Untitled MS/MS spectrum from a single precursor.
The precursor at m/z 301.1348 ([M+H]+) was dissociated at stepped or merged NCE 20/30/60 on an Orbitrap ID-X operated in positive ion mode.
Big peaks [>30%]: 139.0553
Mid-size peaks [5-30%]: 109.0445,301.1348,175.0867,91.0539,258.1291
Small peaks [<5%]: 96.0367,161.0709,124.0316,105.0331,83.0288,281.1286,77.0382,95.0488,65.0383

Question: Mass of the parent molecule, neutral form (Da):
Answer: 300.1274
Question: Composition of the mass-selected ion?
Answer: C17H18FN2O2+
Question: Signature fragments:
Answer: 109.0445 = fluorobenzyl; 105.0331 = benzoyl; 91.0539 = benzyl/tropylium; 77.0382 = phenyl
Question: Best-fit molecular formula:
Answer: C17H17FN2O2
Question: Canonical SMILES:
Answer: COc1cccc(CNc2ccc3c(c2)C(=O)NCC3)c1F
